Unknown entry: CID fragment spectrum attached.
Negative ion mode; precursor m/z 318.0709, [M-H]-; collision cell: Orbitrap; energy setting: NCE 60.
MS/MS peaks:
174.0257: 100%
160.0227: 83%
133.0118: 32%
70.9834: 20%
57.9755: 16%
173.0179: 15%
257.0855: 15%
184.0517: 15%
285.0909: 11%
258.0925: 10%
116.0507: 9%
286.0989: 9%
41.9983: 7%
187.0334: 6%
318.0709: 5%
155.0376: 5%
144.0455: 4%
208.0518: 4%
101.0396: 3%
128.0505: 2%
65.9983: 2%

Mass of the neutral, [M-H]- basis: 318.0709 + 1.0073 = 319.0782 Da
Within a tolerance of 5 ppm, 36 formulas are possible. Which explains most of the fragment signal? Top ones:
C10H15ClFN7S -0.1 ppm, 96%
C18H13N3OS +0.8 ppm, 96%
C8H11F2N9OS +2.0 ppm, 96%
C15H14FN3O2S -2.8 ppm, 92%
C7H16ClF2N7OS -3.7 ppm, 90%
Coverage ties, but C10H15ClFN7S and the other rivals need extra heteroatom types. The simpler C18H13N3OS is right (+0.8 ppm; RDBE 14).
Working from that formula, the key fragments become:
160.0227 C9H6NS-, loss of C9H6N2O
144.0455 C9H6NO-, loss of C9H6N2S
41.9983 CNO-, loss of C17H12N2S; cyanate
Solution: 5-Phenyl-2-(4-phenyl-1,3-thiazol-2-yl)-2,4-dihydro-3H-pyrazol-3-one (C18H13N3OS), SMILES O=c1cc(-c2ccccc2)[nH]n1-c1nc(-c2ccccc2)cs1.
